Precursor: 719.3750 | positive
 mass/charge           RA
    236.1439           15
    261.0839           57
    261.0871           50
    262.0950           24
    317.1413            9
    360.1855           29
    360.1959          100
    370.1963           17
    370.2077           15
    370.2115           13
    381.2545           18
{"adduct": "[2M+H]+", "formula": "C19H25N3O4", "precursor_ion": "C38H51N6O8+", "smiles": "CN1CC(C(=O)Nc2ccc(C(=O)NC3CCCCC3)c(O)c2)CC1=O", "instrument": "Bruker timsTOF Pro 2", "collision_energy": "40 eV", "ccs": "265.0"}
